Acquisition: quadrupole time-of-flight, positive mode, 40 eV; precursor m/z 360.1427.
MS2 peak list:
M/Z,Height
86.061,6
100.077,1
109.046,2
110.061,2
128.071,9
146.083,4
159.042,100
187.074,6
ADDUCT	[M+H]+
FORMULA	C17H20F3NO4
SMILES	C(=O)(O)CC1CN(C(=O)C(C)Cc2cccc(C(F)(F)F)c2)CCO1
